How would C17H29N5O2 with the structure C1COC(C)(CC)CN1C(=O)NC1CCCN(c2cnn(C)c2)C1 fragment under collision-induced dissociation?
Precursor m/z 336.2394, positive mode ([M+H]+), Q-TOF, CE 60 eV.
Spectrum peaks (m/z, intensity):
164.119 58
162.103 5
149.095 6
148.087 3
136.087 38
134.071 4
123.079 10
122.071 15
121.076 4
110.072 9
109.076 4
108.056 100
96.082 3
96.056 5
95.061 16
83.060 4
82.065 4
81.045 4
80.050 3
70.029 9
